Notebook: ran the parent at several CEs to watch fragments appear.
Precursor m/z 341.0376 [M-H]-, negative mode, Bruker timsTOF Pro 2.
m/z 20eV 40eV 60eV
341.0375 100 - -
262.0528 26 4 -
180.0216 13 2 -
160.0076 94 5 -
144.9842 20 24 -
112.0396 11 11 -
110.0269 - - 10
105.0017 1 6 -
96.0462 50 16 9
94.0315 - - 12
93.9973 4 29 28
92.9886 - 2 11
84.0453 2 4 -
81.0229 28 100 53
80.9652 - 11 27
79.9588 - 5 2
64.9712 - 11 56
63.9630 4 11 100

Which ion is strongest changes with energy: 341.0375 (C14H14ClN2O4S-) at the low end, 63.9630 (O2S-) at the high end.
1. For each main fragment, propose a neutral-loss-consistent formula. 262.0528 C13H12NO3S-; 180.0216 C9H7ClNO-; 160.0076 C5H6NO3S-; 112.0396 C5H6NO2-; 93.9973 CH4NO2S-; 92.9886 CH3NO2S-; 64.9712 HO2S-; 63.9630 O2S-
2. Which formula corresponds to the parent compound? C14H15ClN2O4S
3. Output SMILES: CNS(=O)(=O)c1ccc(C(=O)NC(C)c2ccc(Cl)cc2)o1
